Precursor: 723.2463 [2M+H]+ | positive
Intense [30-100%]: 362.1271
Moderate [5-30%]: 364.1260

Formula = C18H20ClN3O3
Fragments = 362.1271 C18H21ClN3O3+
Instrument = Bruker timsTOF Pro 2
Collision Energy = 20 eV
Ccs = 244.4
